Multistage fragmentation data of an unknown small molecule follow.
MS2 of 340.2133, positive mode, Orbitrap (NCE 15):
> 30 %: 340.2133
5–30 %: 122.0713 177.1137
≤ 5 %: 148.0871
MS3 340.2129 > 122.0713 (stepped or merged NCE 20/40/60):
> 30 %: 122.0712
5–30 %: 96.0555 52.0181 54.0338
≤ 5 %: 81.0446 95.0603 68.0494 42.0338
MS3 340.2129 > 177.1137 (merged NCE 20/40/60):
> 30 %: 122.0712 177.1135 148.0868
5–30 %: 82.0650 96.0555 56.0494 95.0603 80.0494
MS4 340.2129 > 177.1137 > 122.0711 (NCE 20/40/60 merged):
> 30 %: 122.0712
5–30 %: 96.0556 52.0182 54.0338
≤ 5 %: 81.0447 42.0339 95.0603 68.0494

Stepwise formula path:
C19H26N5O+ -(C13H18N2O)-> C6H8N3+
C19H26N5O+ -(C10H13NO)-> C9H13N4+ -(C3H5N)-> C6H8N3+
Q: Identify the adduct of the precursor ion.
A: [M+H]+
Q: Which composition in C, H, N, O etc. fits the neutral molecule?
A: C19H25N5O
Q: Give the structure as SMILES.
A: Cc1cc(C)c(NC(=O)CN2CCN(c3cccnn3)CC2)c(C)c1
